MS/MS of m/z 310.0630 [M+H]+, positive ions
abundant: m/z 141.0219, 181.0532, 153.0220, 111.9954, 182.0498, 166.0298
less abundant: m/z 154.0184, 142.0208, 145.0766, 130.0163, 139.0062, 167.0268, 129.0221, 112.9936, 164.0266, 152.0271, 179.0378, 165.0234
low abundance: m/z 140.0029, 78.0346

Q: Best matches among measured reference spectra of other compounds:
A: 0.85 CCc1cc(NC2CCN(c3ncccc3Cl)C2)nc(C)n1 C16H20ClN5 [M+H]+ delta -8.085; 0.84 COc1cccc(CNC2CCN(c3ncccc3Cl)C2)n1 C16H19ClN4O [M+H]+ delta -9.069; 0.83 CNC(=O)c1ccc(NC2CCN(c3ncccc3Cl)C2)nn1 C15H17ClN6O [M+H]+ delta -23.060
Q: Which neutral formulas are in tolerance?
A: C9H14ClFN5O2P (-0.1 ppm), C13H13Cl2N5 (+3.0 ppm), C10H10F3N3O5 (-5.0 ppm), C7H14ClF2N3O6 (+5.8 ppm); 65 CHNOPSFCl formulas within 10 ppm
Q: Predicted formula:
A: C13H13Cl2N5
Q: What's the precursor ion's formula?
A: C13H14Cl2N5+
Q: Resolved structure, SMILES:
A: Clc1cnc(NC2CCN(c3ncccc3Cl)C2)nc1
Q: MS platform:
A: Bruker timsTOF Pro 2
Q: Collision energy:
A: 40 eV
Q: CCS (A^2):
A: 164.0
